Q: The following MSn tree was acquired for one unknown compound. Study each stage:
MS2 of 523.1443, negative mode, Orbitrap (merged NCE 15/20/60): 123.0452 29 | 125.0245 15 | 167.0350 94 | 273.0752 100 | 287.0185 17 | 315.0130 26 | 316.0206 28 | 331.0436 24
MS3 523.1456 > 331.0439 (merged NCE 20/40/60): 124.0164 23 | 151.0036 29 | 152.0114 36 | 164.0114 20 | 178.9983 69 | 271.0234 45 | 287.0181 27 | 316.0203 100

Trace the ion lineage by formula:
C24H27O13- -(C8H16O5)-> C16H11O8-
- Which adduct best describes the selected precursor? [M+HCOO]-
- Which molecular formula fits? C23H26O11
- How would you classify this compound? Flavonoid glycosides
- What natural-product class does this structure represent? Shikimates and Phenylpropanoids > Flavonoids
- Structure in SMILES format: CC(=O)OCC1OC(Oc2cc(O)cc(O)c2C(=O)CCc2ccc(O)cc2)C(O)C(O)C1O
- Name: 1-[2-(6-O-Acetyl-beta-D-glucopyranosyloxy)-4,6-dihydroxyphenyl]-3-(4-hydroxyphenyl)-1-propanone
